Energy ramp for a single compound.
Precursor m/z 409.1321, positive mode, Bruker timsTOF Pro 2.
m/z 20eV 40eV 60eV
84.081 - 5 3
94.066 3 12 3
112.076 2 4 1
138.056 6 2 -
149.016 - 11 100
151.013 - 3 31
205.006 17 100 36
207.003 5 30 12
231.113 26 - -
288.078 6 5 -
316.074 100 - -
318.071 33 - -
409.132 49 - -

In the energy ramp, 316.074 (C17H15ClNO3+) starts as the base peak and 149.016 (C9H6Cl+) ends as it.
Adduct: [M+H]+
Fragments: 316.074 C17H15ClNO3+, 231.113 C13H15N2O2+, 205.006 C11H6ClO2+, 149.016 C9H6Cl+, 94.066 C6H8N+
Formula: C23H21ClN2O3
Smiles: O=C(Nc1ccccc1)C1CCCN(C(=O)c2ccc(-c3ccccc3Cl)o2)C1
